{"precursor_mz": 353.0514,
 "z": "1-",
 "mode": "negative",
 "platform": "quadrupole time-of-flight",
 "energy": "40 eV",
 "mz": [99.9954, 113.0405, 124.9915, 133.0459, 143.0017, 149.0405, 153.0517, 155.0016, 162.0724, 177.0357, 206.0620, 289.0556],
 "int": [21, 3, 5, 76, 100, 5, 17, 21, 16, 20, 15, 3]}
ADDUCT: [M-H]-
FORMULA: C16H13ClF2N2O3
SMILES: O=C(O)C1CN(C(=O)c2cc(Cl)c[nH]2)CC1c1ccc(F)cc1F
